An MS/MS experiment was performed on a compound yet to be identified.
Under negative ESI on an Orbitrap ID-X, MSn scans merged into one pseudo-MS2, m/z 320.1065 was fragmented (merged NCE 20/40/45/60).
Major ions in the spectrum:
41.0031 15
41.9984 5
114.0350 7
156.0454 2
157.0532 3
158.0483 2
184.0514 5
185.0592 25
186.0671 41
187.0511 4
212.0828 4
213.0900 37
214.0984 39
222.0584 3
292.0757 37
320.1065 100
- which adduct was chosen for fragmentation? [M-H]-
- So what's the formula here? C15H19N3O3S
- What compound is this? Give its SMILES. CCCS(=O)(=O)Nc1cccc(-c2ccc(OCC)nn2)c1
